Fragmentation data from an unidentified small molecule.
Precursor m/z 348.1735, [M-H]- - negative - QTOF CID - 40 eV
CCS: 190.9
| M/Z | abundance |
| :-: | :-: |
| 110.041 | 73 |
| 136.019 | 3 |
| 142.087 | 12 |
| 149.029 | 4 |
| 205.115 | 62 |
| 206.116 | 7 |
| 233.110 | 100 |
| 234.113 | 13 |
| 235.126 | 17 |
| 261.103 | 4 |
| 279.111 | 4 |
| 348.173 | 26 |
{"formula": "C18H24FN3O3", "name": "N-(4-fluorophenyl)-1-[2-(morpholin-4-yl)-2-oxoethyl]piperidine-4-carboxamide", "smiles": "O=C(Nc1ccc(F)cc1)C1CCN(CC(=O)N2CCOCC2)CC1"}
